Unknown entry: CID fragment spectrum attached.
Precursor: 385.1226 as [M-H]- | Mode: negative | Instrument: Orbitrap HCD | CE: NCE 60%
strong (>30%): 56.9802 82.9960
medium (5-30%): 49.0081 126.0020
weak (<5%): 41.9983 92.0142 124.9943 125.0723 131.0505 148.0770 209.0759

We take [M-H]-, so the intact neutral weighs 385.1226 + 1.0073 = 386.1299 Da.
72 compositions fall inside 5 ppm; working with C20H22N2O4S (-0.4 ppm; RDBE 11).
Working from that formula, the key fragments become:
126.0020 C5H4NOS-, loss of C15H17NO3
82.9960 C4H3S-, loss of C16H18N2O4
41.9983 CNO-, loss of C19H21NO3S; cyanate
Rough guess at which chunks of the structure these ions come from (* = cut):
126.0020 *NC(=O)c1ccc(*)s1
82.9960 *c1ccc(*)s1
We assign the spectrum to 5-{[1-(3-phenylpropanoyl)piperidin-4-yl]carbamoyl}thiophene-2-carboxylic acid, formula C20H22N2O4S, SMILES O=C(O)c1ccc(C(=O)NC2CCN(C(=O)CCc3ccccc3)CC2)s1.
